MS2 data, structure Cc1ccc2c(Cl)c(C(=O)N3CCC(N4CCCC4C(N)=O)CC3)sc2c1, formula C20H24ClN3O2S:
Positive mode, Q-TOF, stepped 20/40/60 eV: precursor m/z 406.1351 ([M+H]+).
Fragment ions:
Product m/z,INTENSITY,ion
208.9834,1.00,C10H6ClOS+
406.1364,0.56,C20H25ClN3O2S+
110.0971,0.19,C7H12N+
180.9882,0.18,C9H6ClS+
361.1146,0.17,C19H22ClN2OS+
292.0568,0.05,C15H15ClNOS+
